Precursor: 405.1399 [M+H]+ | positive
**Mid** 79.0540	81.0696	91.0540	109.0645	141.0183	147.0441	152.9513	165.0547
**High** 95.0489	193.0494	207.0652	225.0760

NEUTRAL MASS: 404.1319
CANDIDATE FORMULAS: C15H24ClF3N2O5 (+0.1 ppm), C17H24O11 (+1.9 ppm), C16H26Cl2N6S (+2.4 ppm), C18H23ClF6O (-3.8 ppm), C22H20N4O2S (+4.8 ppm); 84 CHNOPSFCl formulas within 5 ppm
FORMULA: C17H24O11
FRAGMENTS: 225.0760 C11H13O5+; 207.0652 C11H11O4+; 193.0494 C10H9O4+
CLASS: Terpene glycosides
NP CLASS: Terpenoids / Monoterpenoids
GROUPS: ester; ketone; alcohol; methoxy; glycoside
SMILES: COC(=O)C1=COC(OC2OC(CO)C(O)C(O)C2O)C2C(C)CC(=O)C12O
NAME: Hastatoside
INSTRUMENT: Orbitrap ID-X
COLLISION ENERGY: merged NCE 20/30/60
